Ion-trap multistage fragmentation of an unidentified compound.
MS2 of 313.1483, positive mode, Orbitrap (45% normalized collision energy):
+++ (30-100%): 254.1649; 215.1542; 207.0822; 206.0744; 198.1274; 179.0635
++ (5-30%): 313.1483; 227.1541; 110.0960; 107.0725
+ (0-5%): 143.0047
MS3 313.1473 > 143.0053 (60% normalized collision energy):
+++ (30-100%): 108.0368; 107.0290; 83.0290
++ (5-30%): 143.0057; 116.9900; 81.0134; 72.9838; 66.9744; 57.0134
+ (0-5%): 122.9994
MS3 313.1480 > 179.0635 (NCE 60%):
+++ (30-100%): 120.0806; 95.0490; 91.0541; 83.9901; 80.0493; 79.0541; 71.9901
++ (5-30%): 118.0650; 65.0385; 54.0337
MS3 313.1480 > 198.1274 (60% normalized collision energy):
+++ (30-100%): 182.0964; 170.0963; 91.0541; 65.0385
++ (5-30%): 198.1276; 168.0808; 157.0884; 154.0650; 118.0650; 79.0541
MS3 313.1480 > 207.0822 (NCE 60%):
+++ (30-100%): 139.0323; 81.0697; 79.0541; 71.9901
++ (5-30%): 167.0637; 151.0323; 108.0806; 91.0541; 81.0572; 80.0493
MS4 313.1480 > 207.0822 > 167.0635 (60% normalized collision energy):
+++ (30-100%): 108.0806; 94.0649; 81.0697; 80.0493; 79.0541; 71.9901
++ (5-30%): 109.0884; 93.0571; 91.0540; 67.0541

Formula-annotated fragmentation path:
C17H21N4S+ -(C8H10N2)-> C9H11N2S+
C17H21N4S+ -(C3H5N3S)-> C14H16N+
C17H21N4S+ -(C7H8N)-> C10H13N3S+ -(C2H2N)-> C8H11N2S+
{"adduct": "[M+H]+", "formula": "C17H20N4S", "smiles": "Cc1cccc(NC2=NC(=S)N(CC#N)C23CCCCC3)c1", "name": "{4-[(3-methylphenyl)imino]-2-thioxo-1,3-diazaspiro[4.5]dec-1-yl}acetonitrile"}
